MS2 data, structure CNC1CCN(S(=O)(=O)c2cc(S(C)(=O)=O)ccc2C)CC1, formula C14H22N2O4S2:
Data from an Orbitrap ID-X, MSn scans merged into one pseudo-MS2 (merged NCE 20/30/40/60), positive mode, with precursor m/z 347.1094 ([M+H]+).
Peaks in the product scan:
51.0229 (5%) "C4H3+" / 55.0542 (4%) "C4H7+" / 62.9899 (6%) "CH3OS+" / 78.0463 (3%) / 79.0541 (4%) "C6H7+" / 82.0650 (4%) "C5H8N+" / 83.0729 (4%) "C5H9N+" / 89.0385 (5%) "C7H5+" / 90.0463 (8%) "C7H6+" / 95.0491 (9%) / 107.0491 (100%) / 108.0569 (15%) / 169.0318 (21%) "C8H9O2S+" / 187.0424 (31%) / 197.0379 (19%) / 232.9939 (8%) "C8H9O4S2+" / 251.0043 (4%) / 262.0204 (31%) "C9H12NO4S2+" / 316.0674 (48%) "C13H18NO4S2+" / 347.1095 (86%) "C14H23N2O4S2+"
